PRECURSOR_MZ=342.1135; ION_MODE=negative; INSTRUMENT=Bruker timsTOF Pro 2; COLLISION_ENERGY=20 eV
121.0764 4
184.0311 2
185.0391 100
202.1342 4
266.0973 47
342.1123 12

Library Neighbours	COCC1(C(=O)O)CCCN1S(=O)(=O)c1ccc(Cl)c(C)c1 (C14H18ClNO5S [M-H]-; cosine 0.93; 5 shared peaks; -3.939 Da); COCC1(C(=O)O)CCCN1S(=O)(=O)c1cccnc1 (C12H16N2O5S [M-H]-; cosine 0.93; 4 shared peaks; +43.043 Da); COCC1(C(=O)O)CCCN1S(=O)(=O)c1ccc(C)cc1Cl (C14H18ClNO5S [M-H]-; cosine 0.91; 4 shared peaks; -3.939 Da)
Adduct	[M-H]-
Neutral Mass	343.1202
Formula	C14H21N3O5S
Precursor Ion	C14H20N3O5S-
Groups	carboxylic acid; methoxy; sulfonamide; pyridine; pyrrolidine
Name	1-{[6-(dimethylamino)pyridin-3-yl]sulfonyl}-2-(methoxymethyl)pyrrolidine-2-carboxylic acid
Smiles	COCC1(C(=O)O)CCCN1S(=O)(=O)c1ccc(N(C)C)nc1
